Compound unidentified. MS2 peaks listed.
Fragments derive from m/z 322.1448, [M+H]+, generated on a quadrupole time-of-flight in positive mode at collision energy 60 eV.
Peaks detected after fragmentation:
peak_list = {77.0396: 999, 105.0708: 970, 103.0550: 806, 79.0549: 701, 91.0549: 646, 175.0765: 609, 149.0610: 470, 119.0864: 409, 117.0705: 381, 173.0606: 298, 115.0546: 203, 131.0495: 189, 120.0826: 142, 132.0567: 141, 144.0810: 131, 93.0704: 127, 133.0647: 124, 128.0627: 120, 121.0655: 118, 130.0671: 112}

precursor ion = C20H20NO3+
diagnostic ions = 77.0396 = phenyl
formula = C20H19NO3
rdbe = 12
groups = amide; benzene ring
smiles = Cc1ccc(C)c(NC(=O)c2cc(=O)c3c(C)cc(C)cc3o2)c1
